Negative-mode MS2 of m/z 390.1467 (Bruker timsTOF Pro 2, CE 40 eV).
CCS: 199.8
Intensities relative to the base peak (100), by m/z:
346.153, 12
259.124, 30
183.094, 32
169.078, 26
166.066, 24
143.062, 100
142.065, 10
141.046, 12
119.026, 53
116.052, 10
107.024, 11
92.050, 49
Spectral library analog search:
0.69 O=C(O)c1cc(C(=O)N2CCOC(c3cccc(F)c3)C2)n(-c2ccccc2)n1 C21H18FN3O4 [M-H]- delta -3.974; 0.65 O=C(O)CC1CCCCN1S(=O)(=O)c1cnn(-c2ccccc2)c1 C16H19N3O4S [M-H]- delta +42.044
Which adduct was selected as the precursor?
[M-H]-
Formula:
C22H21N3O4
What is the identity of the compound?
5-(2-methyl-2-phenylmorpholine-4-carbonyl)-1-phenyl-1H-pyrazole-3-carboxylic acid
Translate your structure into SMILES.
CC1(c2ccccc2)CN(C(=O)c2cc(C(=O)O)nn2-c2ccccc2)CCO1
